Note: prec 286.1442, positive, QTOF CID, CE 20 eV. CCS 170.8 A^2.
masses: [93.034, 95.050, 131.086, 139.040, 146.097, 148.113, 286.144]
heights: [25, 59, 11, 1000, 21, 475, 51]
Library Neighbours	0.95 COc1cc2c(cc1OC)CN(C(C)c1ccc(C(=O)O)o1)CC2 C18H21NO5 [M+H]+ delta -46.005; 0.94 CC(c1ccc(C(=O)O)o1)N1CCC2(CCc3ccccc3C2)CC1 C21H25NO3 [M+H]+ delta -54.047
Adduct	[M+H]+
Candidate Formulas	C10H25ClN3O2P (-1.3 ppm), C17H19NO3 (+1.5 ppm), C12H20ClN5O (+4.5 ppm), C11H20N5O2P (+5.1 ppm); 24 CHNOPSFCl formulas within 10 ppm
Formula	C17H19NO3
Fragments	148.113 C10H14N+, 139.040 C7H7O3+, 95.050 C6H7O+
Groups	carboxylic acid; tertiary amine; benzene ring; pyrrolidine; furan
Name	5-[1-(3-phenylpyrrolidin-1-yl)ethyl]furan-2-carboxylic acid
Smiles	CC(c1ccc(C(=O)O)o1)N1CCC(c2ccccc2)C1
